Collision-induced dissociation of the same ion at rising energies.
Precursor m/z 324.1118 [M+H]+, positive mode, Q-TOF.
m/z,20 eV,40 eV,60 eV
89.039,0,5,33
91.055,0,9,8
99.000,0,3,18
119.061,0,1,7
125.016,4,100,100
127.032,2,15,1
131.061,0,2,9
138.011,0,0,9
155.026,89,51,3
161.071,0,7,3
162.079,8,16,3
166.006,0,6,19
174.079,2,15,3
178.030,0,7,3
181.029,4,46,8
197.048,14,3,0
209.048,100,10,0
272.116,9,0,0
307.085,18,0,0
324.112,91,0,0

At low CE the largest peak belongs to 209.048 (C10H10ClN2O+); by high CE, 125.016 (C7H6Cl+) is largest.
What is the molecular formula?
C15H18ClN3O3
Canonical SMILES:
COc1ccc(Cl)cc1Cc1noc(C2OCCC2CN)n1
What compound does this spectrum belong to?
1-[(2S,3S)-2-{3-[(5-chloro-2-methoxyphenyl)methyl]-1,2,4-oxadiazol-5-yl}oxolan-3-yl]methanamine
